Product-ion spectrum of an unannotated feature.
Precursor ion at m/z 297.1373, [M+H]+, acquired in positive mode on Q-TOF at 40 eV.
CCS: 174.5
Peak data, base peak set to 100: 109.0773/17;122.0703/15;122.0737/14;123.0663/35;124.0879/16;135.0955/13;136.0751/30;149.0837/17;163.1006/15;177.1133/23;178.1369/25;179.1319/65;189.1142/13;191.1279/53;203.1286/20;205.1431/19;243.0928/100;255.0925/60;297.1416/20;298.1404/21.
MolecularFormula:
C13H20N4O2S
Annotation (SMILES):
CC1CN(c2cc(NCC3CC3)ncn2)CCS1(=O)=O
